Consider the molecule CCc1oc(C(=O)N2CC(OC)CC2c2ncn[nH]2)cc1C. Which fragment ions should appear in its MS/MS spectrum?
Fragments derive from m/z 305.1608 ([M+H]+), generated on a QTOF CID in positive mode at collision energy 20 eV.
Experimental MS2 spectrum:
MAJOR [>30%]: 96.0562 [C4H6N3+],137.0602 [C8H9O2+],195.0881 [C8H11N4O2+],305.1618 [C15H21N4O3+]
MODERATE [5-30%]: 100.0397 [C4H6NO2+],210.1133 [C11H16NO3+],236.1279 [C13H18NO3+]
MINOR [<5%]: 120.0564 [C6H6N3+]
